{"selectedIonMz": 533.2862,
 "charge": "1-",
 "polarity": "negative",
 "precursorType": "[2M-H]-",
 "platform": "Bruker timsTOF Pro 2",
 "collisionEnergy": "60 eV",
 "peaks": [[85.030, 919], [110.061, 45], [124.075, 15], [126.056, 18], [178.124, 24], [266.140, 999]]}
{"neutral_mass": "267.1471", "formula": "C14H21NO4", "groups": "carboxylic acid; amide; morpholine", "smiles": "C(=O)(O)C1CC1C(=O)N1CCOC2(CCCCC2)C1"}
